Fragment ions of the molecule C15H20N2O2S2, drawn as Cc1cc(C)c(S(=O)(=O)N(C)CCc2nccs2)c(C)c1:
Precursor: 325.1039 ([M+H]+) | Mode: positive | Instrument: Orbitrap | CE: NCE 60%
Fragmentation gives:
mass/charge Abundance ion
137.096 9
119.085 100 C9H11+
117.069 9 C9H9+
112.021 5 C5H6NS+
103.054 4 C8H7+
99.013 7 C4H5NS+
98.005 5 C4H4NS+
91.054 31
